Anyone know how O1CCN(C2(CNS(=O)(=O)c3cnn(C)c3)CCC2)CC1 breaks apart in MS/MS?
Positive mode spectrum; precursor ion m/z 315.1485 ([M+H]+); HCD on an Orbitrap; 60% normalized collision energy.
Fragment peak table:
42.034 (28, C2H4N+), 67.054 (7, C5H7+), 70.065 (7, C4H8N+), 82.065 (4, C5H8N+), 83.060 (3, C4H7N2+), 88.075 (30, C4H10NO+), 97.039 (27), 100.075 (3, C5H10NO+), 109.050 (11), 126.091 (14, C7H12NO+), 145.006 (100, C4H5N2O2S+), 154.122 (3, C9H16NO+)
